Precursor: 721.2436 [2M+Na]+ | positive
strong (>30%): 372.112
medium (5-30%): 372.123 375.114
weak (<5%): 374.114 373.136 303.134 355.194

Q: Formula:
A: C17H20FN3O2S
Q: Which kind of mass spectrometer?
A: Bruker timsTOF Pro 2
Q: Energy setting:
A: 60 eV
Q: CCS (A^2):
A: 261.4
